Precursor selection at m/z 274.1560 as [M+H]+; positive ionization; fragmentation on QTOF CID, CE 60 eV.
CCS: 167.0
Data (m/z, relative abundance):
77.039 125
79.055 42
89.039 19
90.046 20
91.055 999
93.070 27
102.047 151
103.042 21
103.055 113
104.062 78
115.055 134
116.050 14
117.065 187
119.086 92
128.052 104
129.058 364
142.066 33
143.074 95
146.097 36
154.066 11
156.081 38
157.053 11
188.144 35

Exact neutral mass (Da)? 273.1477. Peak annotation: 119.086 C9H11+; 104.062 C8H8+; 103.055 C8H7+; 102.047 C8H6+; 91.055 C7H7+; 79.055 C6H7+; 77.039 C6H5+. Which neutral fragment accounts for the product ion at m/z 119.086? C6H9N3O2. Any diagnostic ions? 91.055 = benzyl/tropylium, 77.039 = phenyl. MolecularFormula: C15H19N3O2. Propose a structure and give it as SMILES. CCCc1c(C(=O)O)nnn1-c1cccc(C(C)C)c1.
